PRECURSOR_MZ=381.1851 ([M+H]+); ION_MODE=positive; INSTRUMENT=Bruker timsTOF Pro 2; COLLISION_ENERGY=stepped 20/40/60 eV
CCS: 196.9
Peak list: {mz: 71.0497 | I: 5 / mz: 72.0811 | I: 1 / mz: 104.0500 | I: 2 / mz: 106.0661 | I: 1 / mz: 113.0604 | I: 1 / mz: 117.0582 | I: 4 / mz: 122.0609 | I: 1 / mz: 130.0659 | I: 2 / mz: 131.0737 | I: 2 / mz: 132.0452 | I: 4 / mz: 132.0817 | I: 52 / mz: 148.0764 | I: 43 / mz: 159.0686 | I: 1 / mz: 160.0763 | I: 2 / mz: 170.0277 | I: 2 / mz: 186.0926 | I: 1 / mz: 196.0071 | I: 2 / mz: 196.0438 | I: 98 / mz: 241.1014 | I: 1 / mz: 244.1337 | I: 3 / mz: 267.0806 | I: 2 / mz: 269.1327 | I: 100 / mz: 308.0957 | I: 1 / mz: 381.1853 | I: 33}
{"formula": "C19H28N2O4S", "smiles": "CCN(CC)S(=O)(=O)c1ccc2c(c1)CCCN2C(=O)CC1CCCO1"}
